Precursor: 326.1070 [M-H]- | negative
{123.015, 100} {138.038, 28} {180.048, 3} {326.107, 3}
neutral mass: 327.1154
formula: C16H17N5OS
fragments: 138.038 C7H8NS-; 123.015 C6H5NS-
smiles: CSc1ccc(NC(=O)CCNc2cnc3cnccn23)cc1
name: 3-({IMIDAZO[1,2-A]PYRAZIN-3-YL}AMINO)-N-[4-(METHYLSULFANYL)PHENYL]PROPANAMIDE
instrument: Orbitrap ID-X, MSn scans merged into one pseudo-MS2
collision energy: stepped or merged NCE 20/30/40/60
